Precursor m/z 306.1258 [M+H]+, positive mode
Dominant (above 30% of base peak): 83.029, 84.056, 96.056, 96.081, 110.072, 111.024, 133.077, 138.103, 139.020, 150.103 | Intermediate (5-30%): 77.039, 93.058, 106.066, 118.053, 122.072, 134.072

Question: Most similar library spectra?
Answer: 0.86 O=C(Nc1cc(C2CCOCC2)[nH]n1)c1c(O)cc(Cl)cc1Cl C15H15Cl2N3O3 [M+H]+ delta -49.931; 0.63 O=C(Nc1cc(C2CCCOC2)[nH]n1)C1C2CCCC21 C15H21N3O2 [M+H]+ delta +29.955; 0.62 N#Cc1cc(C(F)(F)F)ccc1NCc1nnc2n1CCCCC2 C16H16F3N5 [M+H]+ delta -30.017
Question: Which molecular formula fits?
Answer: C15H16FN3O3
Question: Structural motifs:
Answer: amide, phenol, benzene ring, pyrazole, aryl fluoride
Question: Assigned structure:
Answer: c1(O)ccc(F)cc1C(=O)Nc1cc(C2CCOCC2)[nH]n1
Question: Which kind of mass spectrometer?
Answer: Bruker timsTOF Pro 2
Question: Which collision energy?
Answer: 60 eV
Question: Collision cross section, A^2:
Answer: 172.2
